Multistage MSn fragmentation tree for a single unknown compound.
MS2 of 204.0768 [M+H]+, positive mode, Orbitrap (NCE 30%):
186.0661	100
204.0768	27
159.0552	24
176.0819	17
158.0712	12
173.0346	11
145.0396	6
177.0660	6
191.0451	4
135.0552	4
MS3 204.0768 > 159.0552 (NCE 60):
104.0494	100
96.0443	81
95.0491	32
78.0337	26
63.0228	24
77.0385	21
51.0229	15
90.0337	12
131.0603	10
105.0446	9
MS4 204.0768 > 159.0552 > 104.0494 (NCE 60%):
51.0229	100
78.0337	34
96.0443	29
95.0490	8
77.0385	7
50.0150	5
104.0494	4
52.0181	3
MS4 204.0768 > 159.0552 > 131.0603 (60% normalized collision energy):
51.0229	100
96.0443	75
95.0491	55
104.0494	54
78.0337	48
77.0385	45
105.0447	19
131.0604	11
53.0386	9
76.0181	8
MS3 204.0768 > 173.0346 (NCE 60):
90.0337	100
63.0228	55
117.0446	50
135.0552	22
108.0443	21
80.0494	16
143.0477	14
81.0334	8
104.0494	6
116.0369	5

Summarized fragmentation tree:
C10H10N3O2+ -(CH3NO)-> C9H7N2O+ -(C2HNO)-> C7H6N+
C10H10N3O2+ -(CH3NO)-> C9H7N2O+ -(CO)-> C8H7N2+
C10H10N3O2+ -(CH5N)-> C9H5N2O2+
- Provide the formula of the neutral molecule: C10H9N3O2
- Which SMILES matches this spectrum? Cn1cc(-c2ncccc2C(=O)O)cn1
